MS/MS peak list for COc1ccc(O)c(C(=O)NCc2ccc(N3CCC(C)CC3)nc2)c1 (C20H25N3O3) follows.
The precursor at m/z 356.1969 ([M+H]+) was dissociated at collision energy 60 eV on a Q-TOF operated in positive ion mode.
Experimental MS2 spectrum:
high (above 30% of base peak) at m/z 136.0875 [C7H10N3+], 162.1034 [C9H12N3+], 204.1504 [C12H18N3+], 206.1659 [C12H20N3+].
mid (5-30%) at m/z 107.0606 [C6H7N2+], 119.0606 [C7H7N2+], 120.0680 [C7H8N2+], 124.0873, 133.0766 [C8H9N2+], 150.1033 [C8H12N3+], 176.1190 [C10H14N3+], 177.1392 [C11H17N2+], 189.1392 [C12H17N2+], 190.1465 [C12H18N2+].
low (below 5%) at m/z 92.0496 [C6H6N+], 106.0653 [C7H8N+].
